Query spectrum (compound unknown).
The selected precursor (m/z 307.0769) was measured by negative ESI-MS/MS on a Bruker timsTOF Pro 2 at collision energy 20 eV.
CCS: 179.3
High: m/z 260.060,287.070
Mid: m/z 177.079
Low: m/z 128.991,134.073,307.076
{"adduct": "[M-H]-", "formula": "C14H14ClFN4O", "groups": "amide, benzene ring, piperidine, aryl fluoride, aryl chloride", "smiles": "N1(C(=O)c2cccc(Cl)c2F)CCCCC1c1nc[nH]n1"}
